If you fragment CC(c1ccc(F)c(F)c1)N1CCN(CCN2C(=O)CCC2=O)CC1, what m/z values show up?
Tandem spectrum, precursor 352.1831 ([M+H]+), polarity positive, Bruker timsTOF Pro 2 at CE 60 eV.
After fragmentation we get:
101.039 100 C8H5+
141.052 98 C8H7F2+
121.045 44 C8H6F+
126.055 36 C6H8NO2+
91.055 20 C7H7+
115.036 19 C6H5F2+
98.060 16 C5H8NO+
75.023 12 C6H3+
